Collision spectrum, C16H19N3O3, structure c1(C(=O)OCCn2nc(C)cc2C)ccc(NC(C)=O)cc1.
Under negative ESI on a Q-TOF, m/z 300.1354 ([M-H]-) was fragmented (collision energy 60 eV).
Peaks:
low abundance: m/z 90.035 [C6H4N-] 120.044 [C7H6NO-]
less abundant: m/z 95.062 [C5H7N2-] 134.062 [C8H8NO-]
abundant: m/z 91.043 [C6H5N-] 92.051 [C6H6N-] 118.030 [C7H4NO-] 133.054 [C8H7NO-]
Collision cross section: 181.1
